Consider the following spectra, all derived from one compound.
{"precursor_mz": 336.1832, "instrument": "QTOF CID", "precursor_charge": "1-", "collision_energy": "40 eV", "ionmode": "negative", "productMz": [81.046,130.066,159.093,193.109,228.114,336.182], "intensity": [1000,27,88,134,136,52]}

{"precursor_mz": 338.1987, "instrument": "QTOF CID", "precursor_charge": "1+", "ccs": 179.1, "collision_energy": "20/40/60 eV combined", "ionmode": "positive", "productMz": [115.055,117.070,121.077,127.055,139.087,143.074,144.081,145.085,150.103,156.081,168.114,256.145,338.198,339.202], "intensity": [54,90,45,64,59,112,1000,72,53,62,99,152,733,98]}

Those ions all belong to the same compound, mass 337.1905 from 336.1832 as [M-H]-; 337.1914 from 338.1987 as [M+H]+.
1. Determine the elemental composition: C19H23N5O
2. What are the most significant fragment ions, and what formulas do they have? from the [M-H]- precursor, 228.114 C13H14N3O-; 193.109 C9H13N4O-; 159.093 C10H11N2-; 81.046 C4H5N2-
3. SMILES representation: Cc1cnn(C2CN(CC(=O)NCCc3c[nH]c4ccccc34)C2)c1
